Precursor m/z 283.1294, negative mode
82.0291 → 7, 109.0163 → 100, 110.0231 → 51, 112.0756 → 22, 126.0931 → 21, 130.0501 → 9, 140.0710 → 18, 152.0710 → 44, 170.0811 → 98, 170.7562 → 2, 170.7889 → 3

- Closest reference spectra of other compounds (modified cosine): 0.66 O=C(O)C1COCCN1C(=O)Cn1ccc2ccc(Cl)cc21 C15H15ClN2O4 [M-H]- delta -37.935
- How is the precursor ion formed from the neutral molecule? [M-H]-
- Which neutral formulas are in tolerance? C13H20N2O5 (-1.9 ppm), C12H26FO2PS (-3.0 ppm), C19H18F2 (-3.5 ppm), C17H20N2S (+6.9 ppm), C7H18F2N8S (+8.3 ppm); 25 CHNOPSFCl formulas within 10 ppm
- Which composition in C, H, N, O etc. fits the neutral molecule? C13H20N2O5
- Which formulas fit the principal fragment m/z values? 170.0811 C8H12NO3-; 152.0710 C8H10NO2-; 126.0931 C7H12NO-; 112.0756 C6H10NO-; 110.0231 C5H4NO2-
- Assigned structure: CC(C)N1CC(C(=O)N2CCOCC2C(=O)O)CC1=O
- MS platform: Bruker timsTOF Pro 2
- Collision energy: 60 eV
- Collision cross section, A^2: 169.5
